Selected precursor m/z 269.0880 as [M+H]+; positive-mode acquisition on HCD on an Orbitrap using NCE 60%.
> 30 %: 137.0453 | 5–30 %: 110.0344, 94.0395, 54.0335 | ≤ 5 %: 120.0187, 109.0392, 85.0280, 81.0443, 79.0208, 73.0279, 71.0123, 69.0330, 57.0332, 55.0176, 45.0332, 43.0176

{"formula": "C10H12N4O5", "class": "Nucleosides, nucleotides, and analogues > Pyrazolo3,4-dpyrimidine glycosides", "smiles": "OCC1OC(n2ncc3c(O)ncnc32)C(O)C1O"}
